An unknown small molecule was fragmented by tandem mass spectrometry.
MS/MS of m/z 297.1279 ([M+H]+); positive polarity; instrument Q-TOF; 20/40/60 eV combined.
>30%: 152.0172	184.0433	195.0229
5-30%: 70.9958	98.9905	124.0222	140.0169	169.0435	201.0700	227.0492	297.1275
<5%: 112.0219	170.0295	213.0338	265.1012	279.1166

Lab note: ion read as [M+H]+, so M = 297.1279 - 1.0073 = 296.1206 Da.
35 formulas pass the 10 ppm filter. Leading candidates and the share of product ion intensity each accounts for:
C12H14F2N6O +3.1 ppm, 46%
C14H20N2O3S +3.9 ppm, 95%
C9H21ClN6OS +6.8 ppm, 50%
C15H13FN6 +6.9 ppm, 41%
C8H21N6O2PS +7.4 ppm, 41%
The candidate C14H20N2O3S wins on explained fragment intensity; error +3.9 ppm, RDBE 6.
Explaining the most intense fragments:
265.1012 C13H17N2O2S+, loss of methanol (CH4O)
227.0492 C9H11N2O3S+, loss of C5H10
201.0700 C8H13N2O2S+, loss of C6H8O
195.0229 C8H7N2O2S+, loss of C6H14O
184.0433 C8H10NO2S+, loss of C6H11NO
169.0435 C7H9N2OS+, loss of C7H12O2
152.0172 C7H6NOS+, loss of C7H15NO2
140.0169 C6H6NOS+, loss of C8H15NO2
124.0222 C6H6NS+, loss of C8H15NO3
Give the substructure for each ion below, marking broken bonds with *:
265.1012 *C(=O)c1nc(CCNC(=O)C(C)C2CC2)sc1C
227.0492 *C(=O)NCCc1nc(C(=O)OC)c(C)s1
201.0700 *NCCc1nc(C(=O)OC)c(C)s1
195.0229 *C(=O)NCCc1nc(C(*)=O)c(C)s1
Solution: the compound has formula C14H20N2O3S and SMILES COC(=O)c1nc(CCNC(=O)C(C)C2CC2)sc1C.
